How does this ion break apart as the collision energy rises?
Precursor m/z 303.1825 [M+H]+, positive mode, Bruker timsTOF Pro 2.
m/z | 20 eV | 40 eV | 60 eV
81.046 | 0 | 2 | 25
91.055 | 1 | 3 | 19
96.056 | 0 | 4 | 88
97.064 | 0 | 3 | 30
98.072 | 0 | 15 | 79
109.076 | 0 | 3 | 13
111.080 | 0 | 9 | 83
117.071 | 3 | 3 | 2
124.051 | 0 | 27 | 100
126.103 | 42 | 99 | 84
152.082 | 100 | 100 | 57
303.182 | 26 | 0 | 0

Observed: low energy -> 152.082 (C7H10N3O+) base peak; high energy -> 124.051 (C5H6N3O+) base peak.
1. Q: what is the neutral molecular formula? C16H22N4O2
2. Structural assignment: CCc1cc(NC(=O)NC(CO)Cc2ccccc2)n(C)n1
3. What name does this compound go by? 3-(3-ethyl-1-methyl-1H-pyrazol-5-yl)-1-[(2S)-1-hydroxy-3-phenylpropan-2-yl]urea
